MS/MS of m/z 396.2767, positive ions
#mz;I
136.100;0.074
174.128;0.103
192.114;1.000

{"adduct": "[M+H]+", "neutral_mass": "395.2685", "formula": "C23H33N5O", "rdbe": "10", "smiles": "Cc1cn2c(n1)C(CNC(=O)N(C)C1CCCN(Cc3ccccc3)C1)CCC2", "instrument": "Bruker timsTOF Pro 2", "collision_energy": "40 eV", "ccs": "199.3"}
